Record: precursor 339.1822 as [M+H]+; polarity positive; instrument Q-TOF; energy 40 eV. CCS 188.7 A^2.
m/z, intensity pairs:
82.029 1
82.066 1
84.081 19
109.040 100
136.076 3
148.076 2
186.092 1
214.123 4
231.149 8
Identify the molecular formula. C19H22N4O2. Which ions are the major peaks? 231.149 C14H19N2O+; 214.123 C14H16NO+; 109.040 C5H5N2O+; 84.081 C5H10N+. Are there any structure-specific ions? 84.081 = tetrahydropyridinium (piperidine type). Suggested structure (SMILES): [nH]1cc(C2CCN(C(=O)c3cn[nH]c3C)CC2)c2cc(OC)ccc12.
